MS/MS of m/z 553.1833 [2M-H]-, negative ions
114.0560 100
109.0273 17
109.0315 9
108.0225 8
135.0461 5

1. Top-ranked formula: C14H15NO5
2. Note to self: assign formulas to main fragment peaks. 135.0461 C8H7O2-, 114.0560 C5H8NO2-, 109.0315 C6H5O2-, 108.0225 C6H4O2-
3. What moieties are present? carboxylic acid; amide; benzene ring; pyrrolidine
4. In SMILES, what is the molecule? O=C(O)C1CCCN1C(=O)C1COc2ccccc2O1
5. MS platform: Bruker timsTOF Pro 2
6. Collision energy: 60 eV
7. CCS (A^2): 222.2
